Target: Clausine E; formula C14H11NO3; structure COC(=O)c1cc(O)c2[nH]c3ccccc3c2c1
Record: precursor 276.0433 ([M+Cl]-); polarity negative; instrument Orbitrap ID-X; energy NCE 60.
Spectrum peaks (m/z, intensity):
mz 129.0576 intens 9 / mz 153.0573 intens 4 /
mz 157.0524 intens 14 / mz 181.0523 intens 100 /
mz 184.0393 intens 17 / mz 197.0471 intens 8 /
mz 212.0337 intens 6 / mz 240.0655 intens 38
